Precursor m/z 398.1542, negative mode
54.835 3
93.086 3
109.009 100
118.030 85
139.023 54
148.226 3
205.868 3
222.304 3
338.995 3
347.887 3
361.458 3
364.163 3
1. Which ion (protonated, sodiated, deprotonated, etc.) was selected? [M-H]-
2. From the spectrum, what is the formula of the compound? C21H25N3O3S
3. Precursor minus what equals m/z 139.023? C14H17N3O2
4. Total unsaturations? 11
5. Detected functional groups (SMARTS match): amide; tertiary amine; benzene ring; pyrrolidine; thiophene
6. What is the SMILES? O=C(NCCN1CCCC1)c1ccc(NC(=O)c2cc3c(s2)CCOC3)cc1
7. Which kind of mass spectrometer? Bruker timsTOF Pro 2
8. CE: 60 eV
9. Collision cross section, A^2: 225.3
